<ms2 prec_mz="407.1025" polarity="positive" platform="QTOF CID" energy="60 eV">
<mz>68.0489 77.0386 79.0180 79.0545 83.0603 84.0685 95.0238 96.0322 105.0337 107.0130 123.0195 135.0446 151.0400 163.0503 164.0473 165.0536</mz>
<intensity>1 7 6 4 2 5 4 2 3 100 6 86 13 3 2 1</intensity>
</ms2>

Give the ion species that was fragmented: [M+H]+. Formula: C17H18N4O6S. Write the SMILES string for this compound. O=C(c1ccc(=O)[nH]n1)N1CCN(S(=O)(=O)c2ccc3c(c2)OCCO3)CC1.
